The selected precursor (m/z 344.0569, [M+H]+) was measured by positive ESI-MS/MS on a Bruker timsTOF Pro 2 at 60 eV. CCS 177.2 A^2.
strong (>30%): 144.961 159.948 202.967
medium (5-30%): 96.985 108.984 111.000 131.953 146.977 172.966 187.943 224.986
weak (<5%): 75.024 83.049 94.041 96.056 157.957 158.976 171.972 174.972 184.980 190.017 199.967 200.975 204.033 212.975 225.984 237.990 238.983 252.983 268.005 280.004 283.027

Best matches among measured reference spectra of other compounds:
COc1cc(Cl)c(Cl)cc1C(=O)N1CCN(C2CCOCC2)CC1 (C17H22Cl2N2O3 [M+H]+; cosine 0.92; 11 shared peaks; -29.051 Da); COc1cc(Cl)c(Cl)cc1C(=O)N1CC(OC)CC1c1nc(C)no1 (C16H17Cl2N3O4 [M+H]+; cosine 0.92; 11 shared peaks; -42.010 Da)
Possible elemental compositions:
C9H12ClF2N5O5 (+0.4 ppm), C14H15Cl2N3O3 (+1.7 ppm), C14H11F2NO7 (-2.1 ppm), C9H17ClF3NO5S (+8.2 ppm); 107 CHNOPSFCl formulas within 10 ppm
From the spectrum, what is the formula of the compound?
C14H15Cl2N3O3
Deduced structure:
COCCn1ccc(NC(=O)c2cc(Cl)c(Cl)cc2OC)n1
Putative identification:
4,5-dichloro-2-methoxy-N-[1-(2-methoxyethyl)-1H-pyrazol-3-yl]benzamide
